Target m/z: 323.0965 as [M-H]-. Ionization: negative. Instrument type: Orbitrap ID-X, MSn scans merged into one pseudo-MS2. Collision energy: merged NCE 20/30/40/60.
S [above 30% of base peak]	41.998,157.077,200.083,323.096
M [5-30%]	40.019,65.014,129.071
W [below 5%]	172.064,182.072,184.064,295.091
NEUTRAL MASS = 324.1045
CANDIDATE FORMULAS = C11H19Cl2FN6 (+1.7 ppm), C17H16N4OS (-2.2 ppm), C14H22F2O2S2 (+2.6 ppm); 31 CHNOPSFCl formulas within 5 ppm
FORMULA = C17H16N4OS
FRAGMENTS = 200.083 C11H10N3O-; 172.064 C10H8N2O-; 157.077 C10H9N2-; 65.014 C3HN2-; 41.998 CNO-
SMILES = Cc1ccc(-c2cc(C(=O)NN=Cc3sccc3C)[nH]n2)cc1
